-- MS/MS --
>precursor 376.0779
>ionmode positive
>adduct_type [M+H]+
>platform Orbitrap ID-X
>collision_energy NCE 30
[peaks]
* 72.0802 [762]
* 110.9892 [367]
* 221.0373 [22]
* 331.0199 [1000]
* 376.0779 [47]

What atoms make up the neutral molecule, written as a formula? C17H17N3O3S2
Q: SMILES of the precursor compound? CN(C)CCN(C(=O)c1cccs1)c1nc2cc3c(cc2s1)OCO3
